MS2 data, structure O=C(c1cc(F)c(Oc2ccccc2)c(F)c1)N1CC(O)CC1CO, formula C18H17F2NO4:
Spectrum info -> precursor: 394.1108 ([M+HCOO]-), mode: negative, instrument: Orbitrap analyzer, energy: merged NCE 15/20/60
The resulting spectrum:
{"mz_values": [44.998, 135.032, 205.048, 249.036, 326.106, 348.105], "intensity_values": [100, 2, 2, 5, 15, 7], "assignment": ["", "", "C12H7F2O-", "", "", "C18H16F2NO4-"]}
